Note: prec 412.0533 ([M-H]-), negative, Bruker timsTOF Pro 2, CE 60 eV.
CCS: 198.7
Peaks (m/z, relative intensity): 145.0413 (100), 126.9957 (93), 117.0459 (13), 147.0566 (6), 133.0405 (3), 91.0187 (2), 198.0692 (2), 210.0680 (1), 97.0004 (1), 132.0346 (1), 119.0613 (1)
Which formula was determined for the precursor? C20H15ClN3O3S-. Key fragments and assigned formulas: 147.0566 C8H7N2O-, 145.0413 C8H5N2O-, 133.0405 C7H5N2O-, 126.9957 C6H4ClO-, 117.0459 C7H5N2-. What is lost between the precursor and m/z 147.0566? C12H8ClNO2S. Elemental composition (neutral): C20H16ClN3O3S. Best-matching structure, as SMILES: Cc1nc(COc2ccc(Cl)cc2)sc1C(=O)N1CC(=O)Nc2ccccc21.
